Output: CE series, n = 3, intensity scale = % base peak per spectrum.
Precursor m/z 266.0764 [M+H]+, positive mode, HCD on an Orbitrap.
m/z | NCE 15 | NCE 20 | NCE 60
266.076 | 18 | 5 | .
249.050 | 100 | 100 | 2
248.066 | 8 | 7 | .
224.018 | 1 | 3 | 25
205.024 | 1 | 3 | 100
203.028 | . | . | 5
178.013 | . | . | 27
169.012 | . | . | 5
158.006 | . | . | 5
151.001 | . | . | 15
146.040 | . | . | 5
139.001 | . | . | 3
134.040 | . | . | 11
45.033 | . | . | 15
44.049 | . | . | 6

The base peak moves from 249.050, C12H10FN2OS+, at the lowest energy to 205.024, C10H6FN2S+, at the highest.
Label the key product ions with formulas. 249.050 C12H10FN2OS+, 205.024 C10H6FN2S+, 178.013 C9H5FNS+
What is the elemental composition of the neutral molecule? C12H12FN3OS
Structure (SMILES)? c1(F)cccc(-c2scnc2C(=O)NCCN)c1
